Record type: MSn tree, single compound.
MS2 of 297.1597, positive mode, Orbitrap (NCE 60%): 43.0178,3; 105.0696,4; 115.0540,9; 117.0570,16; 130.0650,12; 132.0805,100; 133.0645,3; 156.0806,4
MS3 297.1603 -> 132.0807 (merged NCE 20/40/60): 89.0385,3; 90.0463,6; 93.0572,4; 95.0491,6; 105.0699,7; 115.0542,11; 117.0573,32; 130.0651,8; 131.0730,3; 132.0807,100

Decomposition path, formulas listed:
C18H21N2O2+ -(C9H11NO2)-> C9H10N+
adduct: [M+H]+
formula: C18H20N2O2
smiles: CC(=O)N1CCC(NCc2cccc(O)c2)c2ccccc21
